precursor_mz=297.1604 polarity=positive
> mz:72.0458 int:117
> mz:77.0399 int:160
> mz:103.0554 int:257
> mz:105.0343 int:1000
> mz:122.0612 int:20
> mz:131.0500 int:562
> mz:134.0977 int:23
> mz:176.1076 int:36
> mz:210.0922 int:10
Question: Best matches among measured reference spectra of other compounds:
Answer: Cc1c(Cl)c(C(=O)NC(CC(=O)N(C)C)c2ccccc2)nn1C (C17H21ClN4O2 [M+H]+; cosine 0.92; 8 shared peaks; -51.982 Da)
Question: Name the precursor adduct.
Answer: [M+H]+
Question: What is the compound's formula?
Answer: C18H20N2O2
Question: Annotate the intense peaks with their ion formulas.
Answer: 131.0500 C9H7O+; 105.0343 C7H5O+; 103.0554 C8H7+
Question: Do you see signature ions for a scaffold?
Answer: 105.0343 = benzoyl, 77.0399 = phenyl
Question: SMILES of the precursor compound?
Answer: c1cccc(C(CC(=O)N(C)C)NC(=O)c2ccccc2)c1
Question: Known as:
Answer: N,N-dimethyl-3-phenyl-3-(phenylformamido)propanamide
Question: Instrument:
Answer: Bruker timsTOF Pro 2
Question: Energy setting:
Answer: 40 eV
Question: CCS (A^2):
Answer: 173.7
